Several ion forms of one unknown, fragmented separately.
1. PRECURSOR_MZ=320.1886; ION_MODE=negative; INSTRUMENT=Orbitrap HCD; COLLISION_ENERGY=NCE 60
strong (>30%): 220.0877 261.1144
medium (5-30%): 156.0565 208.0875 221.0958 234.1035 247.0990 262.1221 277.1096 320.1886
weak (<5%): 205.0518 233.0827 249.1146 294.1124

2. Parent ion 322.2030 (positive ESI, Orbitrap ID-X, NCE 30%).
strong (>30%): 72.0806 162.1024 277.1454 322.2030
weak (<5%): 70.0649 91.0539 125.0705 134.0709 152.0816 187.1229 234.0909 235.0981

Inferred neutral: 321.1959 from 320.1886 as [M-H]-; 321.1957 from 322.2030 as [M+H]+
1. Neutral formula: C19H23N5
2. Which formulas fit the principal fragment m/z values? from the [M+H]+ precursor, 277.1454 C17H17N4+; 72.0806 C4H10N+
3. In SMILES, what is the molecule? CC(C)c1cc(NCCN(C)C)n2c(nc3ccccc32)c1C#N
